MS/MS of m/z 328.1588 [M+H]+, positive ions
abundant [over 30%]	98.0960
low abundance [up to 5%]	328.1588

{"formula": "C17H21N5S", "fragments": "98.0960 C6H12N+", "smiles": "c1ccc(CCc2nn3c(CN4CCCCC4)nnc3s2)cc1", "instrument": "Orbitrap ID-X", "collision_energy": "NCE 30"}
